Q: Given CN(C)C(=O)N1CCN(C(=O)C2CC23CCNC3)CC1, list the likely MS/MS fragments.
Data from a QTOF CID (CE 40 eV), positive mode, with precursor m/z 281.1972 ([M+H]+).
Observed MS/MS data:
70.066   0.154
71.061   0.039
72.045   0.195
77.039   0.054
79.055   0.058
80.051   0.057
85.077   0.070
87.093   0.092
95.050   0.102
96.081   0.211
106.066   0.052
107.051   0.038
113.072   1.000
115.087   0.049
122.061   0.071
124.076   0.142
141.103   0.048
158.130   0.414
207.114   0.093
236.139   0.039
Collision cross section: 161.3
